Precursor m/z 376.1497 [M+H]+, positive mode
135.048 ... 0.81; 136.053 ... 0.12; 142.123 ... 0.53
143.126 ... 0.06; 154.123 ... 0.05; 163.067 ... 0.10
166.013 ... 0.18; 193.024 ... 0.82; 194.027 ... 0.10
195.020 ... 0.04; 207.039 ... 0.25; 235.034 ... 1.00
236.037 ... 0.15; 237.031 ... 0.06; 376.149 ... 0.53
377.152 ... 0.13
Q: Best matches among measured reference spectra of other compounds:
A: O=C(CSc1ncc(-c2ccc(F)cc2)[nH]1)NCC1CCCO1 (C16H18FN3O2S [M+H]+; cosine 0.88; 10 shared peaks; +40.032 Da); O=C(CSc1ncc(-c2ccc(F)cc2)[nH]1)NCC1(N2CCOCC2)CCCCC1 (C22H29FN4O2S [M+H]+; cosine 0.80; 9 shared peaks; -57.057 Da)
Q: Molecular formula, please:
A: C19H22FN3O2S
Q: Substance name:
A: 2-{[5-(4-fluorophenyl)-1H-imidazol-2-yl]sulfanyl}-1-(octahydro-2H-1,4-benzoxazin-4-yl)ethan-1-one
Q: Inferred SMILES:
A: O=C(CSc1ncc(-c2ccc(F)cc2)[nH]1)N1CCOC2CCCCC21
Q: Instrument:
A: Bruker timsTOF Pro 2
Q: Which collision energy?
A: stepped 20/40/60 eV
Q: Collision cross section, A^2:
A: 194.0
